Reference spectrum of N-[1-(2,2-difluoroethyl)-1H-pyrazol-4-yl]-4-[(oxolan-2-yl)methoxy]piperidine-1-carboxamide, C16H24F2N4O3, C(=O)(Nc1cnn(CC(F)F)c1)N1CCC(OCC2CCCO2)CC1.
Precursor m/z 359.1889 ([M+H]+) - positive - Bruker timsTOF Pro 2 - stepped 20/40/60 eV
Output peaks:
Large: 110.0609, 212.1290 [C11H18NO3+], 84.0812 [C5H10N+], 257.1214 [C11H15F2N4O+], 359.1901 [C16H25F2N4O3+], 85.0652 [C5H9O+]
Medium: 128.0718 [C6H10NO2+], 67.0547 [C5H7+]
CCS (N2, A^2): 178.4
